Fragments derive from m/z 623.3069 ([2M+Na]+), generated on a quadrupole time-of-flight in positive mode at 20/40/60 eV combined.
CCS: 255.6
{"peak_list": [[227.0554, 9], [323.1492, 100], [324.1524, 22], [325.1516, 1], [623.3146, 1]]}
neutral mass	300.1586
formula	C16H20N4O2
smiles	O=C(OCC1CCCCC1)c1cn(Cc2cccnc2)nn1
